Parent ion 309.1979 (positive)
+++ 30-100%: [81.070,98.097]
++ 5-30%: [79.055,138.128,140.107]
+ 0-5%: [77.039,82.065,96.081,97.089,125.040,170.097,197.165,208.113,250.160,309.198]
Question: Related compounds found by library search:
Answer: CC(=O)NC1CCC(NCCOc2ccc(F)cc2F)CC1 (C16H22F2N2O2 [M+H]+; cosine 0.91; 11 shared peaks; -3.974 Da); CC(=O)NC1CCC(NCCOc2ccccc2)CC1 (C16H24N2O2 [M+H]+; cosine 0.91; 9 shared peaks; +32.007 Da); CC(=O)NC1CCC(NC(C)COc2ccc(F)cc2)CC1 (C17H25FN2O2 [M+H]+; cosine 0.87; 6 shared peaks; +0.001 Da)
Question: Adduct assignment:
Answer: [M+H]+
Question: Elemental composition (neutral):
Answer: C17H25FN2O2
Question: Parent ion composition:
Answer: C17H26FN2O2+
Question: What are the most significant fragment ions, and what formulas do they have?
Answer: 197.165 C11H21N2O+, 140.107 C8H14NO+, 138.128 C9H16N+, 98.097 C6H12N+, 97.089 C6H11N+, 96.081 C6H10N+, 81.070 C6H9+, 79.055 C6H7+
Question: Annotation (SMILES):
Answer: CC(=O)NC1CCC(NCC(C)Oc2cccc(F)c2)CC1
Question: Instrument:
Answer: Bruker timsTOF Pro 2
Question: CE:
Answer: 40 eV
Question: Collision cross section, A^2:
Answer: 176.6
